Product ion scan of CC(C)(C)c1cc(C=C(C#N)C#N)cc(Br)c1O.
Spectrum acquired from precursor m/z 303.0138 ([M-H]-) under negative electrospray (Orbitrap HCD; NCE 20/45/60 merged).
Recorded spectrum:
{"mz": [78.9184, 165.0454, 179.0610, 180.0687, 193.0400, 207.0557, 208.0634, 209.0713, 303.0127],
 "I": [32, 6, 14, 15, 5, 11, 19, 10, 100],
 "annotation": ["Br-", "", "C12H7N2-", "C12H8N2-", "", "C13H7N2O-", "C13H8N2O-", "C13H9N2O-", "C14H12BrN2O-"]}
